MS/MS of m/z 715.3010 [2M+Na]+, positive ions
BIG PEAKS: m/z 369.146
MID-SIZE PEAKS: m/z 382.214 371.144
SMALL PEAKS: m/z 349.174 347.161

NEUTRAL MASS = 346.1560
FORMULA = C18H23ClN4O
INSTRUMENT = Bruker timsTOF Pro 2
COLLISION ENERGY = stepped 20/40/60 eV
CCS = 269.4
